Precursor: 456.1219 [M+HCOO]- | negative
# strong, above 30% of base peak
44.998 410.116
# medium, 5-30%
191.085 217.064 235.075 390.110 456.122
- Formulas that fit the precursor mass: C12H21N5O11 (-0.1 ppm), C14H23F6N3S2 (-0.2 ppm), C16H21F4N3O3S (-0.7 ppm), C13H22F5N3O4S (-3.5 ppm), C11H24F2N3O9P (+4.6 ppm); 90 CHNOPSFCl formulas within 5 ppm
- What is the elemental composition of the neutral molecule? C16H21F4N3O3S
- Structure, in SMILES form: CCS(=O)(=O)N1CCC(NC(=O)NCc2ccc(F)cc2C(F)(F)F)CC1
- MS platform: Orbitrap ID-X
- Energy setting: 20% (normalized)
